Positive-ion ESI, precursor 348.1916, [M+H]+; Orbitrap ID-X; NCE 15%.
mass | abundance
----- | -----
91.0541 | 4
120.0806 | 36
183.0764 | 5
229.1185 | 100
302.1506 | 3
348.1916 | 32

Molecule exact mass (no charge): 347.1845. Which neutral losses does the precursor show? C2H6O (ethanol) to 302.1506. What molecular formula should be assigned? C18H25N3O4. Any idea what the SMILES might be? CCOC(=O)NN=C1CCN(Cc2ccccc2)CC1C(=O)OCC.
